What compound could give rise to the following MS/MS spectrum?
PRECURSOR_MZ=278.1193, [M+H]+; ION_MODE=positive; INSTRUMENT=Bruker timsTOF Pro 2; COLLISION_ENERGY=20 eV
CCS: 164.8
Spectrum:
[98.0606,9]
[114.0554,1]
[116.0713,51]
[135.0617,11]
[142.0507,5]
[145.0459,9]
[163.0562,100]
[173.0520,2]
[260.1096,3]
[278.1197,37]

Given [M+H]+, one obtains M = 278.1193 - 1.0073 = 277.1120 Da.
formula_candidates=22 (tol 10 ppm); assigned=C15H16FNO3; error=+2.2 ppm; rdbe=8
Product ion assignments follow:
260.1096 C15H15FNO2+, loss of water (H2O)
163.0562 C10H8FO+, loss of C5H9NO2
145.0459 C10H6F+, loss of C5H11NO3
142.0507 C6H8NO3+, loss of C9H9F
135.0617 C9H8F+, loss of C6H9NO3
116.0713 C5H10NO2+, loss of C10H7FO
98.0606 C5H8NO+, loss of C10H9FO2
Fragments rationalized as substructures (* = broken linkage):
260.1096 *C(=O)C1CCN(C(=O)C2CC2c2cccc(F)c2)C1
163.0562 *C(=O)C1CC1c1cccc(F)c1
142.0507 *C(=O)N1CCC(C(=O)O)C1
135.0617 *C1CC1c1cccc(F)c1
Compound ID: 1-[2-(3-fluorophenyl)cyclopropanecarbonyl]pyrrolidine-3-carboxylic acid; molecular formula C15H16FNO3; SMILES O=C(O)C1CCN(C(=O)C2CC2c2cccc(F)c2)C1
